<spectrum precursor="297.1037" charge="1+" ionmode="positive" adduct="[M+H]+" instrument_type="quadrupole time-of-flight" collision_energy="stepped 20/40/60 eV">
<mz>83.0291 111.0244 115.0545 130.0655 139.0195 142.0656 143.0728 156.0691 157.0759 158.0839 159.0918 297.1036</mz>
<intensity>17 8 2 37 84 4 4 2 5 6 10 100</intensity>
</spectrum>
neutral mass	296.0961
precursor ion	C17H14FN2O2+
fragments	159.0918 C10H11N2+, 139.0195 C7H4FO2+, 130.0655 C9H8N+, 111.0244 C6H4FO+, 83.0291 C5H4F+
formula	C17H13FN2O2
rdbe	12
groups	amide, phenol, benzene ring, pyridine, aryl fluoride
smiles	O=C(NCc1ccnc2ccccc12)c1ccc(O)cc1F
